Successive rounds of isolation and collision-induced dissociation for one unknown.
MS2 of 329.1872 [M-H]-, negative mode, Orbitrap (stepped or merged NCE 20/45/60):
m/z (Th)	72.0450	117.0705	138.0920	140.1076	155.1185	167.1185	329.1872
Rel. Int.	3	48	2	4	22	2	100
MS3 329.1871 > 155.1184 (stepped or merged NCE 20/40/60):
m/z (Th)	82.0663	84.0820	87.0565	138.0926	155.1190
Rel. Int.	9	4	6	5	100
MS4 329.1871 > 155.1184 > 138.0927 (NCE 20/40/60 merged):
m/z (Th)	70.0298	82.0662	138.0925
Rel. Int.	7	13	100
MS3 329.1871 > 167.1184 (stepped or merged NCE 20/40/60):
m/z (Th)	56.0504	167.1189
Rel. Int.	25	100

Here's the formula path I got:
C19H25N2O3- -(C11H10O2)-> C8H15N2O- -(H3N)-> C8H12NO-
C19H25N2O3- -(C10H10O2)-> C9H15N2O-
Q: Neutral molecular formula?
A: C19H26N2O3
Q: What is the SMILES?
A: CC(C(=O)NC1CCCC1)N1CC(C(=O)O)C(c2ccccc2)C1
